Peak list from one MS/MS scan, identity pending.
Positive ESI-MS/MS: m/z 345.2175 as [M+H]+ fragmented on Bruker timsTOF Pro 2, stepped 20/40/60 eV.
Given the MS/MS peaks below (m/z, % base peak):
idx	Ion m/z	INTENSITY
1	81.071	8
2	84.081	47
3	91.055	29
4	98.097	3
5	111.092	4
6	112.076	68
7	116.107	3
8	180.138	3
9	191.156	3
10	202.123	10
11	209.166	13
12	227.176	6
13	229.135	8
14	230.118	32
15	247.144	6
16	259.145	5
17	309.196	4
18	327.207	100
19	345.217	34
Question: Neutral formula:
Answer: C20H28N2O3
Question: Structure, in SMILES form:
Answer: O=C(NCC1CCCC1O)C1CCCN(C(=O)Cc2ccccc2)C1
